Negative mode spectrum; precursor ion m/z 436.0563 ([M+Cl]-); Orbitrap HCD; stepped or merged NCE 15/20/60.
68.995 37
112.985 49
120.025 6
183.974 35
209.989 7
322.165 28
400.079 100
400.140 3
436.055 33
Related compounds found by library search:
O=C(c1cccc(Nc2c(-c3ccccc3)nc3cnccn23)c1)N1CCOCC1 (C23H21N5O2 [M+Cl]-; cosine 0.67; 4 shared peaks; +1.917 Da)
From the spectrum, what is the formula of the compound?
C19H17ClFN5S
Product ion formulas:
400.079 C19H16ClFN5S-; 209.989 C8H5ClN3S-; 183.974 C6H3ClN3S-; 120.025 C7H3FN-
List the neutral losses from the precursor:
ClH (hydrogen chloride) to 400.079
Tentative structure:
N#Cc1cc(CN2CCC(Nc3ncnc4sc(Cl)cc34)CC2)ccc1F
